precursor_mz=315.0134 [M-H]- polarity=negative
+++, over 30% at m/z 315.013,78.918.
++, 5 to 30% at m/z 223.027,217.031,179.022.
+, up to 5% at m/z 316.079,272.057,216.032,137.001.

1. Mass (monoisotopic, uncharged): 316.0211
2. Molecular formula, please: C15H13BrN2O
3. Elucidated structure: C1Cc2cc(Br)c(NC(=O)c3cccnc3)cc2C1
4. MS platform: Bruker timsTOF Pro 2
5. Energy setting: stepped 20/40/60 eV
6. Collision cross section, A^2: 165.9
